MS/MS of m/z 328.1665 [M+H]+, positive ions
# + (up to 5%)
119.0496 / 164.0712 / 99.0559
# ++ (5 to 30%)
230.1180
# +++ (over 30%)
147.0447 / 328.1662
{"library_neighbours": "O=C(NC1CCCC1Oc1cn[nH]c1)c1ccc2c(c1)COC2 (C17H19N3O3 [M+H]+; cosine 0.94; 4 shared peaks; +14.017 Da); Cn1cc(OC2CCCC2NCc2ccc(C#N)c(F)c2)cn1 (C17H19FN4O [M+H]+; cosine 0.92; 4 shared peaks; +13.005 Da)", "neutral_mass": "327.1583", "candidate_formulas": "C15H22FN3O4 (-0.6 ppm), C16H26NO4P (-2.2 ppm), C18H21N3O3 (+2.8 ppm); 35 CHNOPSFCl formulas within 10 ppm", "formula": "C18H21N3O3", "fragments": "230.1180 C14H16NO2+; 164.0712 C9H10NO2+; 147.0447 C9H7O2+; 119.0496 C8H7O+; 99.0559 C4H7N2O+", "smiles": "Cn1cc(OC2CCCC2NC(=O)c2ccc3c(c2)COC3)cn1", "name": "N-[(1S,2R)-2-[(1-methyl-1H-pyrazol-4-yl)oxy]cyclopentyl]-1,3-dihydro-2-benzofuran-5-carboxamide", "instrument": "Bruker timsTOF Pro 2", "collision_energy": "20 eV", "ccs": "182.2"}
